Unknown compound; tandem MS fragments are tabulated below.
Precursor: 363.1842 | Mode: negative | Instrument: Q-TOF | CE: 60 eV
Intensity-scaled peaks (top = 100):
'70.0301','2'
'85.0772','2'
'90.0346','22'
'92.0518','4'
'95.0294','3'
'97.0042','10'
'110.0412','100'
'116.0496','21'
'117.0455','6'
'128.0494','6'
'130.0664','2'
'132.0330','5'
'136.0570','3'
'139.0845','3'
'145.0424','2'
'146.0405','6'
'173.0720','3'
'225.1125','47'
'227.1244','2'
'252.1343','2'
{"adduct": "[M-H]-", "formula": "C18H25FN4O3", "name": "3-[1-(2-fluorophenyl)-2-oxopyrrolidin-3-yl]-1-[2-(1,4-oxazepan-4-yl)ethyl]urea", "smiles": "Fc1ccccc1N1CCC(NC(=O)NCCN2CCCOCC2)C1=O"}
